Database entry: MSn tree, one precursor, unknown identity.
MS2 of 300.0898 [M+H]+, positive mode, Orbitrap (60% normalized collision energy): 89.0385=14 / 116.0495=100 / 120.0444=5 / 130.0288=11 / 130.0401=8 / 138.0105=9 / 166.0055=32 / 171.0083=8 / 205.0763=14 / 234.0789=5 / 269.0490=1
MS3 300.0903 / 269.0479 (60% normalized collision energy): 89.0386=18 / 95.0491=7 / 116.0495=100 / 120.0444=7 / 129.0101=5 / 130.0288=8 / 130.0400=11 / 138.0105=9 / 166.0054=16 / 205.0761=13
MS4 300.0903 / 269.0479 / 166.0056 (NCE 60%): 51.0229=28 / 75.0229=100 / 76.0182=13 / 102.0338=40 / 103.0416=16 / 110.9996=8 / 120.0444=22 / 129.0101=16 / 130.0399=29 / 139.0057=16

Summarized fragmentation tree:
C16H15ClN3O+, minus CH5N gives C15H10ClN2O+, minus C7H5N gives C8H5ClNO+
Question: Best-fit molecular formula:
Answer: C16H14ClN3O
Question: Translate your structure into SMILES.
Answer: CNC(=O)c1cc(Cl)ccc1NCc1ccc(C#N)cc1
